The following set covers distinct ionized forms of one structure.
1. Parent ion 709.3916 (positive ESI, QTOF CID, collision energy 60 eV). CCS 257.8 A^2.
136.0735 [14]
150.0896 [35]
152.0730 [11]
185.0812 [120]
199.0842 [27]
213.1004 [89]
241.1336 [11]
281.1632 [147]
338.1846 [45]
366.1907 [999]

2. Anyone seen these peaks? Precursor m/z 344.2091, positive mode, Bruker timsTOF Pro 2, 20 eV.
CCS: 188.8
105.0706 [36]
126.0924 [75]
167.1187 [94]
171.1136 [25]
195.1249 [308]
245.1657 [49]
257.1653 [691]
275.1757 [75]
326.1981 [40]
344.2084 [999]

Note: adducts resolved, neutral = 343.2012 from 709.3916 as [2M+Na]+; 343.2018 from 344.2091 as [M+H]+.
- Provide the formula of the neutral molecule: C18H25N5O2
- Formula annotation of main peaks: from the [2M+Na]+ precursor, 366.1907 C18H25N5NaO2+; 281.1632 C16H22N2NaO+; 213.1004 C11H14N2NaO+; 150.0896 C7H13NNaO+
- SMILES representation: Cc1cccc(CNC(=O)CN2CCCC(O)(Cn3ccnn3)C2)c1
- Compound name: 2-{3-hydroxy-3-[(1H-1,2,3-triazol-1-yl)methyl]piperidin-1-yl}-N-[(3-methylphenyl)methyl]acetamide
